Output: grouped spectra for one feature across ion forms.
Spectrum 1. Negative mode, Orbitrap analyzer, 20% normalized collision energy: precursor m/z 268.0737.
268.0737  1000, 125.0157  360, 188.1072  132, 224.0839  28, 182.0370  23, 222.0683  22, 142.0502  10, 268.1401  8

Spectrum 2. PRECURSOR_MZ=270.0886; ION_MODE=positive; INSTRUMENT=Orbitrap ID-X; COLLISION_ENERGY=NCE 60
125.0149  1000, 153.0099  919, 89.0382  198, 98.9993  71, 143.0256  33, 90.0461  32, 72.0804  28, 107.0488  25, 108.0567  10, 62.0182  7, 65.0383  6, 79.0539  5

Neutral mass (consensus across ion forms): 269.0810 from 268.0737 as [M-H]-; 269.0813 from 270.0886 as [M+H]+
Formula	C13H16ClNO3
Fragments	from the [M+H]+ precursor, 153.0099 C8H6ClO+; 125.0149 C7H6Cl+; 90.0461 C7H6+; 89.0382 C7H5+
Smiles	CCC(C(=O)O)N(C)C(=O)c1ccc(C)cc1Cl
Name	2-[1-(2-chloro-4-methylphenyl)-N-methylformamido]butanoic acid
